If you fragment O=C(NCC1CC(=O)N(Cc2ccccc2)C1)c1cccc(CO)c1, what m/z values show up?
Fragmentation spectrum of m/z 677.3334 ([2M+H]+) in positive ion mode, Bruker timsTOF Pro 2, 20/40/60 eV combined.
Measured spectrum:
339.1708 999, 321.1593 643, 135.0445 358, 91.0541 178, 207.0813 72, 195.0804 70, 209.0968 51, 96.0454 29
